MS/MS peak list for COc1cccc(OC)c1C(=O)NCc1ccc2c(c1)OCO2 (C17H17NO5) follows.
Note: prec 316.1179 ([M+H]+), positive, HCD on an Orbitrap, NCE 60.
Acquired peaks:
165.0547 : 10 <C9H9O3+>
135.0440 : 100 <C8H7O2+>
105.0334 : 3 <C7H5O+>
95.0490 : 5 <C6H7O+>
79.0540 : 7 <C6H7+>
